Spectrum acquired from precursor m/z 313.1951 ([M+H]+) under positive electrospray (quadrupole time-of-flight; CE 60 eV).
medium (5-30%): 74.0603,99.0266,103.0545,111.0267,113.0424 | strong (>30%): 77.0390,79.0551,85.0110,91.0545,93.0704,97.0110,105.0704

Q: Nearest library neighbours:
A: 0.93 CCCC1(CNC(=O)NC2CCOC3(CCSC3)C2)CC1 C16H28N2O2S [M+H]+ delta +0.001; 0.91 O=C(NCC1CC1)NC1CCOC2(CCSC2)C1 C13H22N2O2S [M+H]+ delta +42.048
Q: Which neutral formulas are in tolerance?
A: C13H29FN2O3S (-1.5 ppm), C16H28N2O2S (+2.2 ppm), C14H30FO4P (+4.0 ppm), C12H28N2O7 (-5.9 ppm); 23 CHNOPSFCl formulas within 10 ppm
Q: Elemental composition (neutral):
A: C16H28N2O2S
Q: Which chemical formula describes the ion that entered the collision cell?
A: C16H29N2O2S+
Q: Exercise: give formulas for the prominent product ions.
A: 105.0704 C8H9+, 97.0110 C5H5S+, 93.0704 C7H9+, 79.0551 C6H7+, 77.0390 C6H5+
Q: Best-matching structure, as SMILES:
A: CCC1(CNC(=O)NC2CCOC3(CCSC3)C2)CCC1
